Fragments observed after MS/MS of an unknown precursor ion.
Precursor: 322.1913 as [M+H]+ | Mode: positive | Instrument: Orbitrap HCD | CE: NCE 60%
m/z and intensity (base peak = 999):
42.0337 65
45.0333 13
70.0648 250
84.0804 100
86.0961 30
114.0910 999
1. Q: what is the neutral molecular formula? C20H23N3O
2. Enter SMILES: c1ccc(Cc2nc3ccccc3n2CCN2CCOCC2)cc1
